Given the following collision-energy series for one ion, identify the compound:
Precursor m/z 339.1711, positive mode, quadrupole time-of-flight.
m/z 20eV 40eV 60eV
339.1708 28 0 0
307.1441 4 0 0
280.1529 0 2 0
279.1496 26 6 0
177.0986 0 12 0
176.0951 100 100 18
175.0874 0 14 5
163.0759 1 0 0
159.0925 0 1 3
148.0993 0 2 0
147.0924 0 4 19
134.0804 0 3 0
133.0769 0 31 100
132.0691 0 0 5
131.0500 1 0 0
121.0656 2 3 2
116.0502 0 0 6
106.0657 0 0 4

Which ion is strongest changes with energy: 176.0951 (C10H12N2O+) at the low end, 133.0769 (C8H9N2+) at the high end.
1. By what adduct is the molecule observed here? [M+H]+
2. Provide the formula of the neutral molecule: C20H22N2O3
3. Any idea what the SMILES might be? COC(=O)C(Cc1ccccc1)Nc1ccc2c(c1)CCC(=O)N2C
4. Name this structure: methyl 2-[(1-methyl-2-oxo-1,2,3,4-tetrahydroquinolin-6-yl)amino]-3-phenylpropanoate
